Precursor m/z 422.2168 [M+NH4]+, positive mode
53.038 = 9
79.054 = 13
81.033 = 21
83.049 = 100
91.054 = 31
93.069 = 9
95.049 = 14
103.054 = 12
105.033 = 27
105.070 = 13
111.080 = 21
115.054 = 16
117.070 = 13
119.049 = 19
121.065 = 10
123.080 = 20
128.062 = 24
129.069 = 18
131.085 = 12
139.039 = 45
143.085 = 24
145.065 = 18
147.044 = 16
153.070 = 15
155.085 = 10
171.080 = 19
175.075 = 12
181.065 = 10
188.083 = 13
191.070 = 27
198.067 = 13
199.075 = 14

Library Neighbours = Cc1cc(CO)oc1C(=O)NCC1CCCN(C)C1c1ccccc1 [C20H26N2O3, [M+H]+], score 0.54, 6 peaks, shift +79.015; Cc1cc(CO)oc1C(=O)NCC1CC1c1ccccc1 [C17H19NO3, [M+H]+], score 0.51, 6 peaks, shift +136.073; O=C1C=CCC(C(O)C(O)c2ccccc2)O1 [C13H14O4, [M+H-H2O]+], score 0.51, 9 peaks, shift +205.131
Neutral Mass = 404.1835
Formula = C22H28O7
Np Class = Polyketides > Linear polyketides > Linear polyenes
Smiles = COc1cc(=O)oc(C=CC=CC=CC2OC3OC(C)C(C)(O)C3(C)C2O)c1C
Name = Asteltoxin C
Reported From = Pochonia bulbillosa
Instrument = Orbitrap ID-X
Collision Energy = 60% (normalized)
